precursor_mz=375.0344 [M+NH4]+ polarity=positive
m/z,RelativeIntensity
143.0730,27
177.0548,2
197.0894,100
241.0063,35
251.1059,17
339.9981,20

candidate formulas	C12H14Cl2FNO4S (+0.3 ppm), C10H10ClF2N3O5S (+2.2 ppm), C12H6F6NO3P (+4.6 ppm); 69 CHNOPSFCl formulas within 5 ppm
formula	C12H14Cl2FNO4S
fragments	339.9981 C12H13Cl2FNO3S+
class	Benzenesulfonyl compounds
groups	amide; sulfone; alcohol; benzene ring
name	Florfenicol
smiles	CS(=O)(=O)c1ccc(C(O)C(CF)NC(=O)C(Cl)Cl)cc1
instrument	Orbitrap ID-X
collision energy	NCE 20%
